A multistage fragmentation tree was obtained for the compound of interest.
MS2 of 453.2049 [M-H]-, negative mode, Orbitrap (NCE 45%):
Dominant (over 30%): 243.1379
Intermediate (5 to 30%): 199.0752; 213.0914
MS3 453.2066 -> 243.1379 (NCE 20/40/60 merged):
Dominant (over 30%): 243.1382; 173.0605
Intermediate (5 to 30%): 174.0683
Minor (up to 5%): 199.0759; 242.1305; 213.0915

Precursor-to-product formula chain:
C30H29O4- -(C14H10O2)-> C16H19O2-
So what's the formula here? C30H30O4
Propose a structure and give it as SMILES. Cc1c(OCc2cccc(-c3ccc(C(=O)O)cc3)c2)cc2c(c1C)C(=O)C(C1CCCC1)C2
Annotated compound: Biphenylindanone A
